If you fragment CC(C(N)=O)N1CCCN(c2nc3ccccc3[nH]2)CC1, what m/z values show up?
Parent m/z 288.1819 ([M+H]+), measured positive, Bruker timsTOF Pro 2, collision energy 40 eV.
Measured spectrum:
Tall (30-100%)	174.103 [C10H12N3+], 200.119 [C12H14N3+], 146.072 [C8H8N3+]
Medium (5-30%)	160.087 [C9H10N3+], 172.087 [C10H10N3+], 84.081 [C5H10N+], 243.161 [C14H19N4+], 226.135 [C14H16N3+]
